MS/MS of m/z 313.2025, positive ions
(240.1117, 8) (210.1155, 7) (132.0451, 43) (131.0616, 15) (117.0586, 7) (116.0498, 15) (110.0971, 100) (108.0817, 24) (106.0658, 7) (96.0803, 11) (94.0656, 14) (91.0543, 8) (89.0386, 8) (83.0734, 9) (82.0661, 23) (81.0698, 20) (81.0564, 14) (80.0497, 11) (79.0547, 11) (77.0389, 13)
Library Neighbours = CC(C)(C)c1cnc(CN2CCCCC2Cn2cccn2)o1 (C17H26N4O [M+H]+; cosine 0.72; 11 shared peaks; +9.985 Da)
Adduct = [M+H]+
Formula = C18H24N4O
Diagnostic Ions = 77.0389 = phenyl
Smiles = CN(C)Cc1ccc(-c2noc(C34CCCN(CC3)C4)n2)cc1
Instrument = Bruker timsTOF Pro 2
Collision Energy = 60 eV
Ccs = 192.2
